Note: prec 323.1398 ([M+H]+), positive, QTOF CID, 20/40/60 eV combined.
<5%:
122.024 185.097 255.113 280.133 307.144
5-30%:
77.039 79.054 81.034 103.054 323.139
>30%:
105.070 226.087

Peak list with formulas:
226.087 C14H12NO2+, 105.070 C8H9+, 103.054 C8H7+, 81.034 C5H5O+, 79.054 C6H7+, 77.039 C6H5+
Chemical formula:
C19H18N2O3
Double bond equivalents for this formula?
12
What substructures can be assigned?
amide, benzene ring, pyridine, furan
Assigned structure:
Cc1cccc(Cn2cccc(C(=O)NCc3ccoc3)c2=O)c1
